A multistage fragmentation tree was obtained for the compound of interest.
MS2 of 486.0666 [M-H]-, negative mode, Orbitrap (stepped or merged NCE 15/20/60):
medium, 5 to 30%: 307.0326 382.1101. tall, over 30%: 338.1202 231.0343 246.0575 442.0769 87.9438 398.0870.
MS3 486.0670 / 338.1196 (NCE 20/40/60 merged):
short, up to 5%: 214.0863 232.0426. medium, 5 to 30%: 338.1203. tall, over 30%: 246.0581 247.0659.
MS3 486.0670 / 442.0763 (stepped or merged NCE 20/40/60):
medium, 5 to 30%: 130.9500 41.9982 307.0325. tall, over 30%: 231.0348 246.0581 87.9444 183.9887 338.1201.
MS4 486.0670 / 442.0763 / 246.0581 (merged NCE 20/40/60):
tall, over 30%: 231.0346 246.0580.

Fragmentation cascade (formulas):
C23H20NO7S2-, minus CO2 gives C22H20NO5S2-
formula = C23H21NO7S2
smiles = COc1cc(C2c3sc(=O)[nH]c3SCC2(CC(=O)O)C(=O)O)ccc1OCc1ccccc1
